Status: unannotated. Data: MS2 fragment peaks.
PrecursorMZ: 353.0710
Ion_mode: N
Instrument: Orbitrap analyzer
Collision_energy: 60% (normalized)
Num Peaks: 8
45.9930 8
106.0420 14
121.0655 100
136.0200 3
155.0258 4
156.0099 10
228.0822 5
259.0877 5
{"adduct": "[M+Cl]-", "formula": "C16H15FN2O4", "groups": "amide; nitro; benzene ring; aryl fluoride", "smiles": "CCc1ccc(OCC(=O)Nc2ccc(F)c([N+](=O)[O-])c2)cc1"}
